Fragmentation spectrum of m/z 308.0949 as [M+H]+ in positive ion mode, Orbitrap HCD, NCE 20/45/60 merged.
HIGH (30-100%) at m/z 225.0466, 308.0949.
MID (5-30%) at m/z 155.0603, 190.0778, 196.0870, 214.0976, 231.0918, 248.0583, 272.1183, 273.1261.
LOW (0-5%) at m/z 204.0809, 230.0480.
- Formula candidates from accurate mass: C18H14ClN3 (0.0 ppm), C14H15FN3O2P (-3.2 ppm), C15H15ClFN3O (-3.7 ppm), C8H14F5N5S (-4.5 ppm); 24 CHNOPSFCl formulas within 5 ppm
- What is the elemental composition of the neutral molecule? C18H14ClN3
- Suggested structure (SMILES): Cc1nnc2n1-c1ccccc1C(c1ccc(Cl)cc1)=CC2
